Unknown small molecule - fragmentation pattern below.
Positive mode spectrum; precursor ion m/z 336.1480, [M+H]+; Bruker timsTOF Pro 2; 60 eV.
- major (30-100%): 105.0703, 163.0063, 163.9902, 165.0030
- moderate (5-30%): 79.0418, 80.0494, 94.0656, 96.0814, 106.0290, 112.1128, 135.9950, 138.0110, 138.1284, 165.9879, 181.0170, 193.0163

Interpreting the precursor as [M+H]+ gives M = 336.1480 - 1.0073, i.e. 335.1407 Da.
Elemental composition C17H22ClN3O2 (+2.0 ppm, RDBE 8), picked from 47 formulas within 10 ppm.
The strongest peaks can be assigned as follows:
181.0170 C8H6ClN2O+, loss of C9H17NO
163.9902 C8H3ClNO+, loss of C9H20N2O
163.0063 C8H4ClN2+, loss of C9H19NO2
138.1284 C9H16N+, loss of C8H7ClN2O2
112.1128 C7H14N+, loss of C10H9ClN2O2
105.0703 C8H9+, loss of C9H14ClN3O2
94.0656 C6H8N+, loss of C11H15ClN2O2
80.0494 C5H6N+, loss of C12H17ClN2O2
79.0418 C5H5N+, loss of C12H18ClN2O2
Bond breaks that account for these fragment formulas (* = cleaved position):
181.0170 *n1cnc2ccc(Cl)cc2c1=O
138.1284 *CC(*)CN1CCC(C)CC1
112.1128 *CN1CCC(C)CC1
94.0656 *CN1CCC(*)CC1
In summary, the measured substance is CC1CCN(CC(O)Cn2cnc3ccc(Cl)cc3c2=O)CC1, of composition C17H22ClN3O2.
